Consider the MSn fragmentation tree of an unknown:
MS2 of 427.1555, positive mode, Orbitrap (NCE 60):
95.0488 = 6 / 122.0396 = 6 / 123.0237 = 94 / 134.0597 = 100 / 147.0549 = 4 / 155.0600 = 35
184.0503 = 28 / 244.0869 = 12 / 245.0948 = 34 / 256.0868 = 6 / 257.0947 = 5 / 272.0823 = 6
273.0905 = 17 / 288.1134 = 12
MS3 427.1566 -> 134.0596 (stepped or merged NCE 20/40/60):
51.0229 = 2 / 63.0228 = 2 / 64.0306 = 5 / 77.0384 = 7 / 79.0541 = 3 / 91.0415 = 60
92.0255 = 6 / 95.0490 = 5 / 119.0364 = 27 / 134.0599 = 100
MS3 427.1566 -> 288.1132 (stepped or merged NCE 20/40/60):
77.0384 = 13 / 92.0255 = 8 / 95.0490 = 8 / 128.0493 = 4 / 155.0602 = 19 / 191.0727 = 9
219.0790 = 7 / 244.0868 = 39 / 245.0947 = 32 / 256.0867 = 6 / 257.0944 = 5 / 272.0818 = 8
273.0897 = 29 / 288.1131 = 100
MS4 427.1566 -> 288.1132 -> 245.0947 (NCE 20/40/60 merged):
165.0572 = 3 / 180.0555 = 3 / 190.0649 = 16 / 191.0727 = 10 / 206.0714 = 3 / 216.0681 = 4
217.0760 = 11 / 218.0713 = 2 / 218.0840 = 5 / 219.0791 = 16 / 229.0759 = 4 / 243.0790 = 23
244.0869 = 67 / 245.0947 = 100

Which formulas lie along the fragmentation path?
C25H20FN4O2+ -(C17H12FN3O)-> C8H8NO+
C25H20FN4O2+ -(C7H6FNO)-> C18H14N3O+ -(C2H3O)-> C16H11N3+
ADDUCT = [M+H]+
FORMULA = C25H19FN4O2
SMILES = COc1ccc(C2=NN(C(=O)c3ccccc3F)C(c3ccc4nccnc4c3)C2)cc1
